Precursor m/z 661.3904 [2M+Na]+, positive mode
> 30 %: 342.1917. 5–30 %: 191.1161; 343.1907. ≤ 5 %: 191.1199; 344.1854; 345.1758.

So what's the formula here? C16H25N5O2. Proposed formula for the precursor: C32H50N10NaO4+. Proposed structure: Cc1cnn(CCNC(=O)N2CCCN(C(=O)C3CC3)CC2)c1. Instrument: Bruker timsTOF Pro 2. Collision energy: 60 eV. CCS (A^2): 257.1.
